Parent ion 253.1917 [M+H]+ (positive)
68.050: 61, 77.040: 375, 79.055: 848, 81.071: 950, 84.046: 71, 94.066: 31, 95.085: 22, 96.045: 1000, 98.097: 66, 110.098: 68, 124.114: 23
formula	C14H24N2O2
precursor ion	C14H25N2O2+
fragments	110.098 C7H12N+; 98.097 C6H12N+; 96.045 C5H6NO+; 94.066 C6H8N+; 84.046 C4H6NO+; 81.071 C6H9+; 79.055 C6H7+; 68.050 C4H6N+
smiles	CC(C)N(Cc1cc(C)no1)C1CCCCC1O
instrument	Bruker timsTOF Pro 2
collision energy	60 eV
ccs	158.7
